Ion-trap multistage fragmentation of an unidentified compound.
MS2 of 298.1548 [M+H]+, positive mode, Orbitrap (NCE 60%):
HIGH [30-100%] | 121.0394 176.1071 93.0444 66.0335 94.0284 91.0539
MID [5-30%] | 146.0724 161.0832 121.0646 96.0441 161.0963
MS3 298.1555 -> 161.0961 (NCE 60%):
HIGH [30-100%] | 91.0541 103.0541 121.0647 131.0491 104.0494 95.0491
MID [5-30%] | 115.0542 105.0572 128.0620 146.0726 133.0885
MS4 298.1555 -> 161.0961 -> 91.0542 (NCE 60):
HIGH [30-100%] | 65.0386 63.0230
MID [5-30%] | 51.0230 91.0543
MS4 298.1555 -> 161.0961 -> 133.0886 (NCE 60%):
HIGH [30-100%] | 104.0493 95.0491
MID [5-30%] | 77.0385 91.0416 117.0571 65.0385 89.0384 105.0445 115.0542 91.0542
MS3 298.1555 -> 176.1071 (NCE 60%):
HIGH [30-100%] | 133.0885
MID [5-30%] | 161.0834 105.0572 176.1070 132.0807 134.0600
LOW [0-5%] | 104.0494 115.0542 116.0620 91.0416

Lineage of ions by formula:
C17H20N3O2+ -(C6H7N3O)-> C11H13O+ -(C4H6O)-> C7H7+
C17H20N3O2+ -(C6H6N2O)-> C11H14NO+
1. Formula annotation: C17H19N3O2
2. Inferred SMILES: COc1ccc(C2CCCN2C(=O)c2cncnc2C)cc1
